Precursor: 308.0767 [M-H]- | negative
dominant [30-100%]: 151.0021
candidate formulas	C13H10F3N5O (+0.8 ppm), C15H16FNO3S (+1.6 ppm), C10H17ClFN5OS (+4.3 ppm), C9H19Cl2F2N3O2 (+5.6 ppm), C15H13F2NO4 (+8.8 ppm); 47 CHNOPSFCl formulas within 10 ppm
formula	C15H16FNO3S
fragments	151.0021 C8H4FS-
name	5-fluoro-N-[4-(hydroxymethyl)oxan-4-yl]-1-benzothiophene-2-carboxamide
smiles	O=C(NC1(CO)CCOCC1)c1cc2cc(F)ccc2s1
instrument	Bruker timsTOF Pro 2
collision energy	40 eV
ccs	170.0
